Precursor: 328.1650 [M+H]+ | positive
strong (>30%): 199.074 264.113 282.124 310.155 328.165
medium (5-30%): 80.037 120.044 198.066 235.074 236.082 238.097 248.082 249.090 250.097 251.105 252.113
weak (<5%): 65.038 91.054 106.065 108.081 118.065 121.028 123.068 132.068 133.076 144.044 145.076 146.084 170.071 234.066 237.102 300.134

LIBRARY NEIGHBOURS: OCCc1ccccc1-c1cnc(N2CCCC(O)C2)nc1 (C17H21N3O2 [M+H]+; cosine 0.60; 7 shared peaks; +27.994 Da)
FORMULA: C18H21N3O3
NEUTRAL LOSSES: H2O (water) to 310.155, C2H6O (ethanol) to 282.124
SMILES: CCOc1ccccc1NC(=O)c1cc(C2CCOCC2)ncn1
INSTRUMENT: Orbitrap ID-X, MSn scans merged into one pseudo-MS2
COLLISION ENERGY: NCE 20/30/40/60 merged
